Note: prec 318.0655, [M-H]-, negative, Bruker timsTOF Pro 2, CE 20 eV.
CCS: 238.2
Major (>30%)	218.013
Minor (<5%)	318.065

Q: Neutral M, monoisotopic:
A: 319.0726
Q: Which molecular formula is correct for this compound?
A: C12H17NO7S
Q: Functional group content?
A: carboxylic acid, ester, methoxy, sulfonamide, furan
Q: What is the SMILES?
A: COC(=O)c1cc(S(=O)(=O)NC(C)(C)CC(=O)O)oc1C
